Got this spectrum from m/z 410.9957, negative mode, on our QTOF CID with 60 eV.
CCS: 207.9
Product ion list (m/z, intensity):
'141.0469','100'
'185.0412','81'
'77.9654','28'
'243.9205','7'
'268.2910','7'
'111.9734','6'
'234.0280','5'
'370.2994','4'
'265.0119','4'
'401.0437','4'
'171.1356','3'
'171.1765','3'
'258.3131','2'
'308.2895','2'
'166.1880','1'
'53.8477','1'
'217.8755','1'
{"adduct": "[M-H]-", "formula": "C15H13Cl2F3N2O2S", "smiles": "CC(Nc1ccc(S(N)(=O)=O)c(C(F)(F)F)c1)c1ccc(Cl)cc1Cl"}
